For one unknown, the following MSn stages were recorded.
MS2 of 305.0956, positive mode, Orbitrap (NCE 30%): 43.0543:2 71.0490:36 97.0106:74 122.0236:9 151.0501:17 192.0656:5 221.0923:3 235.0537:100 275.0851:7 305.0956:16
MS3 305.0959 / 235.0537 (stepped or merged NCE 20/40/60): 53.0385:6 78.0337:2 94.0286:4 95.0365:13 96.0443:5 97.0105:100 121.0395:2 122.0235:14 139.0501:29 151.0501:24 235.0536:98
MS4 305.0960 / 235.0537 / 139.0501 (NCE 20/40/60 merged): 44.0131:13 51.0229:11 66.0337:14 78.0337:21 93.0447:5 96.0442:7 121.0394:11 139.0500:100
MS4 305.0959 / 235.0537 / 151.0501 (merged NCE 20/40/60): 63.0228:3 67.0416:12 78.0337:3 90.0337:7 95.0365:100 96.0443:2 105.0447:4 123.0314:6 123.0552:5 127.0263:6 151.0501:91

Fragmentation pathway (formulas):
C15H17N2O3S+, minus C4H6O gives C11H11N2O2S+, minus C5H4S gives C6H7N2O2+
C15H17N2O3S+, minus C4H6O gives C11H11N2O2S+, minus C4H4S gives C7H7N2O2+
{"adduct": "[M+H]+", "formula": "C15H16N2O3S", "smiles": "O=C(NCc1cccs1)c1ccnc(OC2CCOC2)c1"}
